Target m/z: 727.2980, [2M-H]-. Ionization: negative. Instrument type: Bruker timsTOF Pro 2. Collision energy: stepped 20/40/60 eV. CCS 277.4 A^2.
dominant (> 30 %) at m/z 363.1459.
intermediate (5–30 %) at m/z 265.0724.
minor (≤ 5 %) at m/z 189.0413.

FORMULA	C20H20N4O3
SMILES	O=C(c1cnc2[nH]c(=O)[nH]c2c1)N1CC2(CCOCC2)C1c1ccccc1
